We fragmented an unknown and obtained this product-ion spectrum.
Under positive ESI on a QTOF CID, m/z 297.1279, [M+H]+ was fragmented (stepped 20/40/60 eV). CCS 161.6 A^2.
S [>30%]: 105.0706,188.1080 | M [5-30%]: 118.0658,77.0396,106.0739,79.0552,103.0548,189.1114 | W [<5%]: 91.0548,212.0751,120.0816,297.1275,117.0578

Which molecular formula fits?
C14H20N2O3S
In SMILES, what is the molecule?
CCS(=O)(=O)NCc1ccccc1CN1CCCC1=O
